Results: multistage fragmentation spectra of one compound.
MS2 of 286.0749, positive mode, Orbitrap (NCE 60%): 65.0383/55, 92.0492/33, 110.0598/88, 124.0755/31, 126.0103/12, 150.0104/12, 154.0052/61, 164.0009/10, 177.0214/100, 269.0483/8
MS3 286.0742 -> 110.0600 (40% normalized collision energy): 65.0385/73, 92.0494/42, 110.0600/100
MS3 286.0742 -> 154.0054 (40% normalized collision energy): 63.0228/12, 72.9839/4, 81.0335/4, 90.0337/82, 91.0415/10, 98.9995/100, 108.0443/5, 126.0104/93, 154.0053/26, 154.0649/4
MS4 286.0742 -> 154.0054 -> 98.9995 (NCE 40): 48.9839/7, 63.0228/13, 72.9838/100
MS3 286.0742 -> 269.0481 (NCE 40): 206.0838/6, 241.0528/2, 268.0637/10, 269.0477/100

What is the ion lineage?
C15H13ClN3O+ -(H3N)-> C15H10ClN2O+
Question: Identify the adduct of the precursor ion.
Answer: [M+H]+
Question: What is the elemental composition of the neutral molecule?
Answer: C15H12ClN3O
Question: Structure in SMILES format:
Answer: Cc1ccc(-n2c(C)nc3cc(Cl)ccc3c2=O)nc1
